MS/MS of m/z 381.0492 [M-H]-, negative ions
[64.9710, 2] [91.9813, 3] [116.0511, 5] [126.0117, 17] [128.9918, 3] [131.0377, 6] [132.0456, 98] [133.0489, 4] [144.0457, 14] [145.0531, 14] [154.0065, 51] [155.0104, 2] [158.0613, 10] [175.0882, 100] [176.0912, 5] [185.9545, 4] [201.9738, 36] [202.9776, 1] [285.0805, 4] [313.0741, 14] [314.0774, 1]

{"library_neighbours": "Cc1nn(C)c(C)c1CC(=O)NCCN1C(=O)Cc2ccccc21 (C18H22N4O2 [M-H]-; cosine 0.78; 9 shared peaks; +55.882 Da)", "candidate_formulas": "C17H16ClFN2O3S (+2.8 ppm), C12H11ClN8O5 (+6.2 ppm), C21H16FO2PS (-7.3 ppm), C15H10N8O3S (-8.3 ppm); 203 CHNOPSFCl formulas within 10 ppm", "formula": "C17H16ClFN2O3S", "fragments": "201.9738 C7H5ClNO2S-; 175.0882 C10H11N2O-; 132.0456 C8H6NO-", "rdbe": "10", "smiles": "O=C1Cc2ccccc2N1CCNS(=O)(=O)Cc1cc(Cl)ccc1F", "instrument": "Bruker timsTOF Pro 2", "collision_energy": "40 eV", "ccs": "175.4"}
